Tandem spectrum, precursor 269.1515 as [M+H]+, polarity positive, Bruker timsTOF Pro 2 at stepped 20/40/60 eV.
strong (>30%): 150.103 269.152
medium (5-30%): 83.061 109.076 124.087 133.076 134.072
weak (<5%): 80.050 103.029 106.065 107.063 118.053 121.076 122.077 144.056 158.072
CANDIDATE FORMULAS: C16H19F3 (+1.3 ppm), C14H16N6 (+2.2 ppm), C13H20F4O (-3.0 ppm), C9H22FN4O2P (-8.3 ppm); 17 CHNOPSFCl formulas within 10 ppm
FORMULA: C14H16N6
FRAGMENTS: 150.103 C8H12N3+, 144.056 C8H6N3+, 134.072 C7H8N3+, 133.076 C8H9N2+, 124.087 C6H10N3+, 109.076 C6H9N2+, 106.065 C7H8N+, 80.050 C5H6N+
SMILES: Cc1nn(C)c2c1CC(Nc1ncccc1C#N)CN2
